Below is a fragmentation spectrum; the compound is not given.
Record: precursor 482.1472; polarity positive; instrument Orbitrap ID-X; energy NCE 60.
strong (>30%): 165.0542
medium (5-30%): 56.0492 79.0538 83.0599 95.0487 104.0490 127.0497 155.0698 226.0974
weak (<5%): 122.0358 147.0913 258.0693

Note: [M+H]+ assumed; M = 482.1472 - 1.0073 = 481.1399 Da.
163 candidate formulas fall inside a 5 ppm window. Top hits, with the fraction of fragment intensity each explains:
C23H20FN5O6 +0.3 ppm, 100%
C15H21F6N5O6 +0.7 ppm, 100%
C23H23N5O5S -4.3 ppm, 100%
Coverage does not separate C23H23N5O5S from C23H20FN5O6; the formula is C23H23N5O5S (-4.3 ppm, RDBE 15).
Top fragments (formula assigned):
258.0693 C13H12N3OS+, loss of C10H12N2O4
226.0974 C13H12N3O+, loss of C10H12N2O4S
147.0913 C9H11N2+, loss of C14H13N3O5S
95.0487 C6H7O+, loss of C17H17N5O4S
83.0599 C4H7N2+, loss of C19H17N3O5S
79.0538 C6H7+, loss of C17H17N5O5S
Bond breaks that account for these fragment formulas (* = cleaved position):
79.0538 *c1ccccc1
It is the C23H23N5O5S compound drawn as c1cc(-c2nnc(SCC(=O)Nc3c(C)n(C)n(-c4ccccc4)c3=O)o2)cc(OC)c1OC.
